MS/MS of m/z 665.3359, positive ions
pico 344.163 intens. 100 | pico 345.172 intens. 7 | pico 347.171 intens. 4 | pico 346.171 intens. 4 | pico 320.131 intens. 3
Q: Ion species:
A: [2M+Na]+
Q: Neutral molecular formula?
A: C18H24FNO3
Q: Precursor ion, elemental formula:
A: C36H48F2N2NaO6+
Q: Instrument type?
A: Bruker timsTOF Pro 2
Q: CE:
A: 60 eV
Q: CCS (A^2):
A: 242.9
